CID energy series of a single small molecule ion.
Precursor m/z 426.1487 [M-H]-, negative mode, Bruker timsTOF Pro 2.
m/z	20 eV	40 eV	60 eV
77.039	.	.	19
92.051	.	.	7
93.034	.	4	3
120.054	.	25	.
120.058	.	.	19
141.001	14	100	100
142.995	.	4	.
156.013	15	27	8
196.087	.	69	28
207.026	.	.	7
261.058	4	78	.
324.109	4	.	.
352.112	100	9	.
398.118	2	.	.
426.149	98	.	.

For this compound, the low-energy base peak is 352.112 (C19H18N3O2S-) and the high-energy base peak is 141.001 (C6H5O2S-).
What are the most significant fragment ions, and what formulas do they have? 352.112 C19H18N3O2S-, 156.013 C6H6NO2S-, 141.001 C6H5O2S-, 77.039 C6H5-. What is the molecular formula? C22H25N3O4S. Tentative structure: CCOC(=O)C(NS(=O)(=O)c1ccccc1)c1c(C)nn(Cc2ccccc2)c1C.
